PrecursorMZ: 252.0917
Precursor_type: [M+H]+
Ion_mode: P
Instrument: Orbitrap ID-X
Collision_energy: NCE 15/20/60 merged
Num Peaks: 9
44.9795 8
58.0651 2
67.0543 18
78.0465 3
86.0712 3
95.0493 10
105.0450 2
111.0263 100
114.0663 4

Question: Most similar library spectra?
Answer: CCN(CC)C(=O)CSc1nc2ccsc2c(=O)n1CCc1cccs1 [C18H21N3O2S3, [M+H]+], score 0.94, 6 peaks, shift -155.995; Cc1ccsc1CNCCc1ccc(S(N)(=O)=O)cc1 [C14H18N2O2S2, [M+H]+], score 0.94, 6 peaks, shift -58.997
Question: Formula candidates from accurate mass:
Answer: C11H19Cl2NO (+0.2 ppm), C10H19ClNO2P (+0.9 ppm), C10H13N5OS (+1.4 ppm), C7H14FN5O2S (-3.2 ppm), C8H15FN3O3P (+3.7 ppm); 6 CHNOPSFCl formulas within 5 ppm
Question: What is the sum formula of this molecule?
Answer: C10H13N5OS
Question: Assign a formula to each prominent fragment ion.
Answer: 111.0263 C6H7S+
Question: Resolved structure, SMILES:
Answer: CC(c1cccs1)N(C)C(=O)Cn1cnnn1
